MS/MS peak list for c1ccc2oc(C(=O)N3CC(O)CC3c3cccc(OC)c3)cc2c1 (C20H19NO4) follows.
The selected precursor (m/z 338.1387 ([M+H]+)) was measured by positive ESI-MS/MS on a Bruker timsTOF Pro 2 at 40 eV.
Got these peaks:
145.0291 / 100%
144.0574 / 34%
159.0808 / 16%
89.0393 / 8%
127.0549 / 3%
129.0705 / 2%
128.0621 / 2%
CCS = 181.9
